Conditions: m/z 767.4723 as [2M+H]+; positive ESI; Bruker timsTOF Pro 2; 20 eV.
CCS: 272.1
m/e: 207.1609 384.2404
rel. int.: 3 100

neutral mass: 383.2321
formula: C21H29N5O2
groups: urea; benzene ring; piperidine
smiles: CCOc1ccccc1CNC(=O)N1CCCCC1c1nnc2n1CCCC2
